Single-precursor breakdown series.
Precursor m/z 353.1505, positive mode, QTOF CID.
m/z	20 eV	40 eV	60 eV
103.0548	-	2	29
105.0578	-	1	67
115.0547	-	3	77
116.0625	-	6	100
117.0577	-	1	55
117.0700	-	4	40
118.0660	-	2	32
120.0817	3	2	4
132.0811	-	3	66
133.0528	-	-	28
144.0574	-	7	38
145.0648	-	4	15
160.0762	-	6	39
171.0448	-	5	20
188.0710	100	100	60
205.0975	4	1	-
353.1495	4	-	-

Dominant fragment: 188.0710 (C11H10NO2+) at low energy, 116.0625 (C9H8+) at high energy.
1. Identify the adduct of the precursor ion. [M+H]+
2. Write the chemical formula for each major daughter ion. 188.0710 C11H10NO2+; 171.0448 C11H7O2+; 160.0762 C10H10NO+; 145.0648 C10H9O+; 144.0574 C10H8O+; 133.0528 C8H7NO+; 132.0811 C9H10N+; 118.0660 C8H8N+
3. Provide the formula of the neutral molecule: C20H20N2O4
4. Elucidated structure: c12ccc(C(=O)NC(C)(C(=O)O)c3ccccc3)cc1CCCC(=O)N2
